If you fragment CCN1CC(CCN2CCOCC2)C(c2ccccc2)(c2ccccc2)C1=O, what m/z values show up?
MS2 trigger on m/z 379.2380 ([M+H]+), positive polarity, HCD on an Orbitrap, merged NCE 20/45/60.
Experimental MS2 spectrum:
mz,intensity,formula
82.0650,48,C5H8N+
91.0541,63,C7H7+
96.0807,27,C6H10N+
97.0885,100,C6H11N+
117.0698,11,
128.0620,12,
129.0699,54,
143.0856,47,
167.0858,52,C13H11+
264.1749,15,C19H22N+
292.1696,39,C20H22NO+
379.2373,55,C24H31N2O2+
